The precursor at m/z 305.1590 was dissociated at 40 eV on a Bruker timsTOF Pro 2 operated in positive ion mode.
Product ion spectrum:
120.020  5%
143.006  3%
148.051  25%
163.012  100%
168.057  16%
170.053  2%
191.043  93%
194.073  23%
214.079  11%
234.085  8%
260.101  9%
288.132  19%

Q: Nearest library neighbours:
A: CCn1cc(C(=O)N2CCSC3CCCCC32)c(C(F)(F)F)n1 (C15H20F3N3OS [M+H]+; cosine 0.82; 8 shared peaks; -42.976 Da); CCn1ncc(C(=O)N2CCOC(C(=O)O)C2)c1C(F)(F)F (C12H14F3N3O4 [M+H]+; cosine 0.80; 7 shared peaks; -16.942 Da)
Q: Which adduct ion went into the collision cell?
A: [M+H]+
Q: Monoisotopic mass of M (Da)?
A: 304.1511
Q: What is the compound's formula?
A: C13H19F3N4O
Q: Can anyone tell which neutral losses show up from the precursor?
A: H3N (ammonia) to 288.132
Q: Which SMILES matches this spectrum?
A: FC(F)(F)c1nn(CC)cc1C(=O)N1CCNC(C)(C)C1
